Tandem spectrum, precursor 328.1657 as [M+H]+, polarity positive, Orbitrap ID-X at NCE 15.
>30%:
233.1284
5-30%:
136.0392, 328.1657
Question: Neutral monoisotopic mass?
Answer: 327.1583
Question: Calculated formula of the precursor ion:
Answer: C18H22N3O3+
Question: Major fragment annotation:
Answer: 233.1284 C13H17N2O2+; 136.0392 C7H6NO2+
Question: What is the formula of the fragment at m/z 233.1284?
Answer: C13H17N2O2+
Question: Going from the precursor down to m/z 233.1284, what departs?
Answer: C5H5NO
Question: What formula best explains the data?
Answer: C18H21N3O3
Question: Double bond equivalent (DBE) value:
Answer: 10
Question: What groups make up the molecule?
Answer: amide, methoxy, pyridine, piperidine
Question: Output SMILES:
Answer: COc1ncccc1C(=O)N1CCCC(COc2ccncc2)C1
